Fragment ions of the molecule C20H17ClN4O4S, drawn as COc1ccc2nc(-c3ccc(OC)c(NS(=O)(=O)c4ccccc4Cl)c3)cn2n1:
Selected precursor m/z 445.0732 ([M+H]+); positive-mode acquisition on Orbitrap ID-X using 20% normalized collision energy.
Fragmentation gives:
445.0724	100	C20H18ClN4O4S+
270.1111	30
269.1031	5	C14H13N4O2+
241.1084	2	C13H13N4O+
